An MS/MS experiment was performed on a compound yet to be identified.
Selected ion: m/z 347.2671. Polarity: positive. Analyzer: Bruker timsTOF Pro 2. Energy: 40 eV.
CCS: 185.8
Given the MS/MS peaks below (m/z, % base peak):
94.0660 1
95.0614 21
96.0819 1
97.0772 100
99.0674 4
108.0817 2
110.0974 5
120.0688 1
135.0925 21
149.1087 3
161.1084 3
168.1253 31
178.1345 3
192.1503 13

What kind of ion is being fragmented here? [M+H]+. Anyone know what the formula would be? C17H30N8. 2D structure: c1(C2C(CN(C)Cc3nnnn3CCC)CCCN2C)cnn(C)c1.
